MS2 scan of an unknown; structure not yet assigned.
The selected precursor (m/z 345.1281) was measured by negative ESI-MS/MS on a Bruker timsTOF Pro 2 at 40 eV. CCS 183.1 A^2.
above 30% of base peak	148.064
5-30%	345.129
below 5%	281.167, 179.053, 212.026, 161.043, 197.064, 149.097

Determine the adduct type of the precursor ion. [M-H]-. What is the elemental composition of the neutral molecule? C18H22N2O3S. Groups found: amide, aniline nitrogen, sulfonamide, benzene ring. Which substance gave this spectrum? 2-[4-(2,6-diethylbenzenesulfonamido)phenyl]acetamide. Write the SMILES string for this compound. CCc1cccc(CC)c1S(=O)(=O)Nc1ccc(CC(N)=O)cc1.
